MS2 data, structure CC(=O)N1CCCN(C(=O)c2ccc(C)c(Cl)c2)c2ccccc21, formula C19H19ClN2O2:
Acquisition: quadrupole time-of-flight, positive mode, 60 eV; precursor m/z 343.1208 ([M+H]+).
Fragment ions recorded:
89.040 / 18.9 C7H5+; 99.000 / 10.6; 125.016 / 100.0 C7H6Cl+; 153.011 / 28.6 C8H6ClO+
